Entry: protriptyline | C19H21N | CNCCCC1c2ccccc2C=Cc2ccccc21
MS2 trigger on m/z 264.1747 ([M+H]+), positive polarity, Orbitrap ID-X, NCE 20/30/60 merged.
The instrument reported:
add_peak(264.174, 100) "C19H22N+"
add_peak(191.085, 47) "C15H11+"
add_peak(155.085, 41) "C12H11+"
add_peak(233.132, 24) "C18H17+"
add_peak(117.070, 20) "C9H9+"
add_peak(91.054, 15) "C7H7+"
add_peak(178.078, 10) "C14H10+"
add_peak(203.085, 9) "C16H11+"
add_peak(105.070, 9) "C8H9+"
add_peak(205.101, 8) "C16H13+"
add_peak(190.078, 7) "C15H10+"
